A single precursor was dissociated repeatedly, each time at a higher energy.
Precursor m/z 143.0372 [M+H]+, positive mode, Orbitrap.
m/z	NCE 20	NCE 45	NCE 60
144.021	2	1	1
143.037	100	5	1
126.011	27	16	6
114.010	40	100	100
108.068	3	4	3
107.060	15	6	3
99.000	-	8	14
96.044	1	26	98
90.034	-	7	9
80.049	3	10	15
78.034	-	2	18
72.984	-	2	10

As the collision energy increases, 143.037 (C6H8ClN2+) gives way to 114.010 (C5H5ClN+) as the dominant ion.
Fragments	126.011 C6H5ClN+; 114.010 C5H5ClN+; 107.060 C6H7N2+; 80.049 C5H6N+; 78.034 C5H4N+
Formula	C6H7ClN2
Name	(2-chloropyridin-4-yl)methanamine
Smiles	NCc1ccnc(Cl)c1
